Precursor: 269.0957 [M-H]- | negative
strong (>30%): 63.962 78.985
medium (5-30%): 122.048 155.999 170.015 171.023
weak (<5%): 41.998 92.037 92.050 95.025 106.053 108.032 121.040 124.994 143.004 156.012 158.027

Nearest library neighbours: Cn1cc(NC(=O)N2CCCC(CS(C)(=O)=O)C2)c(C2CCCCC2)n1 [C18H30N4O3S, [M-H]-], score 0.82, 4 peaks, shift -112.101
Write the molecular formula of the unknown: C12H18N2O3S
Top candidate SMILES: S(C)(=O)(=O)c1ccc(NCC2(O)CCCC2)nc1
Which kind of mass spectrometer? Orbitrap ID-X
CE: 60% (normalized)
